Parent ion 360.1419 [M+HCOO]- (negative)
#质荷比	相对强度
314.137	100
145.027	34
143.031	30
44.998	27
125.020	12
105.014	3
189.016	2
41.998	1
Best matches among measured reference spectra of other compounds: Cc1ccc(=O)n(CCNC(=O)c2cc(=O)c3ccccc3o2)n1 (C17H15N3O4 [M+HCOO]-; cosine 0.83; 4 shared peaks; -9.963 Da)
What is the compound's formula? C16H20F3NO2
Major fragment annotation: 314.137 C16H19F3NO2-, 145.027 C7H4F3-, 125.020 C7H3F2-, 105.014 C7H2F-
Contained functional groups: amide, benzene ring, aryl fluoride
Q: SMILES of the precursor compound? CC(C)(NC(=O)c1ccc(C(F)F)c(F)c1)C1CCOCC1
Instrument: Orbitrap ID-X
Energy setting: NCE 15/20/60 merged
